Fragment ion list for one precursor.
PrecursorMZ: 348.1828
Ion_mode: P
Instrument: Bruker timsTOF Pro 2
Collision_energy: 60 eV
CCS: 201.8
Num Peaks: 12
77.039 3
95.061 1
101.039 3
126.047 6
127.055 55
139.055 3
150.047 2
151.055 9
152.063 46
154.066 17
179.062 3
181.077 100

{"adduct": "[M+H]+", "formula": "C20H21N5O", "smiles": "Cn1nccc1C1OCCC1NCc1ccc(C#Cc2cn[nH]c2)cc1"}
